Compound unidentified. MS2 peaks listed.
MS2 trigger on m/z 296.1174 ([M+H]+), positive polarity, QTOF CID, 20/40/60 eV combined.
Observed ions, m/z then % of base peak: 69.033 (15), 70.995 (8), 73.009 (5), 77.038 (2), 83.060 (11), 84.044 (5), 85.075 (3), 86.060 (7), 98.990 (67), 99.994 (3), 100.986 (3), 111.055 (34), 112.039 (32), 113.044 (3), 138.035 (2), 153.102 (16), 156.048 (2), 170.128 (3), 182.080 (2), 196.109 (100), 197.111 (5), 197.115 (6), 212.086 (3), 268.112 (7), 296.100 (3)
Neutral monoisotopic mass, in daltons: 295.1103. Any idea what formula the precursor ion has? C12H18N5O2S+. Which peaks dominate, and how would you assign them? 196.109 C9H14N3O2+; 153.102 C8H13N2O+; 111.055 C5H7N2O+; 86.060 C4H8NO+; 85.075 C4H9N2+; 84.044 C4H6NO+; 83.060 C4H7N2+; 69.033 C4H5O+. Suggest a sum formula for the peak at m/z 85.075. C4H9N2+. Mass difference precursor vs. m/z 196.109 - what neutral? C3H4N2S. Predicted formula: C12H17N5O2S. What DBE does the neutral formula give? 7. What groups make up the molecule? amide. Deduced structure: Cc1nnsc1C(=O)NCCCc1nc(C(C)C)no1.
